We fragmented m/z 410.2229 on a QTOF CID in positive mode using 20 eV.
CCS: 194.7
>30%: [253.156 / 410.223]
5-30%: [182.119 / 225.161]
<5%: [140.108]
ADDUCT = [M+H]+
CANDIDATE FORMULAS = C14H26F3N9O2 (-1.3 ppm), C19H31N5O3S (+2.1 ppm), C17H33F2N5S2 (+2.6 ppm); 65 CHNOPSFCl formulas within 10 ppm
FORMULA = C19H31N5O3S
SMILES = C1CN(C(C)=O)CCC1CCC(=O)N(C)CC(=O)Nc1nnc(CC(C)C)s1
